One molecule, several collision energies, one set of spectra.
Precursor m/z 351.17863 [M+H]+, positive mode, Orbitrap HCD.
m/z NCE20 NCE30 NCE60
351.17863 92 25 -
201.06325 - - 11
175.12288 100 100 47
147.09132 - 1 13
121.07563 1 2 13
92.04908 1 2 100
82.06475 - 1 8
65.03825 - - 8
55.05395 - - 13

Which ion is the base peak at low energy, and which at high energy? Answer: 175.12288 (C11H15N2+) and 92.04908 (C6H6N+), respectively.
Major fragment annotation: 201.06325 C9H8F3N2+, 175.12288 C11H15N2+, 147.09132 C9H11N2+, 121.07563 C7H9N2+, 92.04908 C6H6N+, 55.05395 C4H7+. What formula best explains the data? C18H21F3N4. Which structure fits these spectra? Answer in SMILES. CN(c1ncccc1C(F)(F)F)C1CCCN(Cc2ccncc2)C1.
